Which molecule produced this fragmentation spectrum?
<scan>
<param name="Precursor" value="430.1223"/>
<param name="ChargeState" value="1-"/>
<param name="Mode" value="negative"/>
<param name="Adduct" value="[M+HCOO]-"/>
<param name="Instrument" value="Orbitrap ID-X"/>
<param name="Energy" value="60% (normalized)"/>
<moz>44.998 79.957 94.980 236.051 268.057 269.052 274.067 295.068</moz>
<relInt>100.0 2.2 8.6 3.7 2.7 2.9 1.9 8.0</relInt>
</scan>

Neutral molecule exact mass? 385.1238
Precursor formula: C21H18F2N3O5-
Peak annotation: 44.998 CHO2-
Formula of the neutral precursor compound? C20H17F2N3O3
Q: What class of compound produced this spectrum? Organoheterocyclic compounds > Quinolines and derivatives > Phenylquinolines
Key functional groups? carboxylic acid; secondary amine; aniline nitrogen; benzene ring; pyridine; piperazine; aryl fluoride
Inferred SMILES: O=C(O)c1cn(-c2ccc(F)cc2)c2cc(N3CCNCC3)c(F)cc2c1=O
Name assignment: Sarafloxacin
